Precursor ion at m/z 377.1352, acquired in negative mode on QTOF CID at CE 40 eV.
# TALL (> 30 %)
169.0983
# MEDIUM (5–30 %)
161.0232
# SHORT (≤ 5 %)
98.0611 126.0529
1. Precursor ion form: [M+HCOO]-
2. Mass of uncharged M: 332.1372
3. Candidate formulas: C17H20N2O5 (-0.7 ppm), C16H26FO2PS (-1.6 ppm), C13H16N8O3 (+7.4 ppm), C13H24N4O2S2 (+8.8 ppm); 60 CHNOPSFCl formulas within 10 ppm
4. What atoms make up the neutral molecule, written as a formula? C17H20N2O5
5. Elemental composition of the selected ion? C18H21N2O7-
6. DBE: 9
7. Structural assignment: NC(=O)C12CCOCC1CN(C(=O)Cc1ccc3c(c1)OCO3)C2
